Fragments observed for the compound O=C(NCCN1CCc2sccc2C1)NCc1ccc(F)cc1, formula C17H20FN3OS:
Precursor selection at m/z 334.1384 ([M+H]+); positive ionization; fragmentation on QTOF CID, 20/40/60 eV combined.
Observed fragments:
strong (>30%): 109.0452 [C7H6F+] 183.0956 [C9H15N2S+] 195.0934 [C10H12FN2O+] 334.1391 [C17H21FN3OS+]
medium (5-30%): 73.0763 [C3H9N2+] 99.0557 [C4H7N2O+] 166.0690 [C9H12NS+] 209.0749 [C10H13N2OS+]
weak (<5%): 83.0294 175.0869 [C10H11N2O+] 185.0926 224.1195 [C11H15FN3O+]
